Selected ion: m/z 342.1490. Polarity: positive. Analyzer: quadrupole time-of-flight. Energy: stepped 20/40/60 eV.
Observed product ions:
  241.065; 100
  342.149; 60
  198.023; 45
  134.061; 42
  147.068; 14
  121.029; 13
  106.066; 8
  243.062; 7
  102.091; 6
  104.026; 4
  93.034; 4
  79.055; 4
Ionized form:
[M+H]+
Neutral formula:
C15H23N3O4S
Structure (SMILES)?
CNS(=O)(=O)c1ccc(C(=O)NCCN2CCOC(C)C2)cc1
